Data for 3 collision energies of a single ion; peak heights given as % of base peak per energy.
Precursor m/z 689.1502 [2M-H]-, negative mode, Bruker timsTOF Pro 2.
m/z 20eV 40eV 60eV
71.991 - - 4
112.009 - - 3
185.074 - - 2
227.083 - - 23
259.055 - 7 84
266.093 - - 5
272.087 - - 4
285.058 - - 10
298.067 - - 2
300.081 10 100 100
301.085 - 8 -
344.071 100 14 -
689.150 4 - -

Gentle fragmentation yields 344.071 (C16H14N3O4S-) as the main ion, while stronger fragmentation makes 300.081 (C15H14N3O2S-) the main ion.
Question: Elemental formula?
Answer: C16H15N3O4S
Question: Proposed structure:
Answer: CN1C(=O)CCc2cc(C(=O)NCc3nc(C(=O)O)cs3)ccc21
Question: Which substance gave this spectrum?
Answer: 2-{[(1-methyl-2-oxo-1,2,3,4-tetrahydroquinolin-6-yl)formamido]methyl}-1,3-thiazole-4-carboxylic acid
